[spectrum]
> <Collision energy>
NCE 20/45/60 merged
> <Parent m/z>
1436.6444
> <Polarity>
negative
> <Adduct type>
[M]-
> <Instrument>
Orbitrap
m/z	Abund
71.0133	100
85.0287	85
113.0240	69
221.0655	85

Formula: C67H104O33
What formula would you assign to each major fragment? 113.0240 C5H5O3-, 71.0133 C3H3O2-
Class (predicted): Prenol lipids
Classify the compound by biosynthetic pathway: Terpenoids; Triterpenoids
Structure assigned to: soyasaponin Ab
Annotation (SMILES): CC(=O)OCC1OC(OC2C(O)COC(OC3C(O)C(C)(C)CC4C5=CCC6C7(C)CCC(OC8OC(C(=O)O)C(O)C(O)C8OC8OC(CO)C(O)C(O)C8OC8OC(CO)C(O)C(O)C8O)C(C)(CO)C7CCC6(C)C5(C)CCC43C)C2O)C(OC(C)=O)C(OC(C)=O)C1OC(C)=O
